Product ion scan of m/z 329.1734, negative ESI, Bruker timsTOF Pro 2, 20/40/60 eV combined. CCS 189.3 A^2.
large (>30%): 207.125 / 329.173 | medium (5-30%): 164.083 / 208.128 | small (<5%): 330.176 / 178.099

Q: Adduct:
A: [M-H]-
Q: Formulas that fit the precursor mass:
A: C18H25F3O2 (0.0 ppm), C16H22N6O2 (+0.8 ppm), C10H27ClN6O4 (+7.4 ppm); 34 CHNOPSFCl formulas within 10 ppm
Q: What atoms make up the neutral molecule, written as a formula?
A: C16H22N6O2
Q: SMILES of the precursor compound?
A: CN(C)c1nc(O)cc(C2CCN(C(=O)Cc3cnn(C)c3)C2)n1
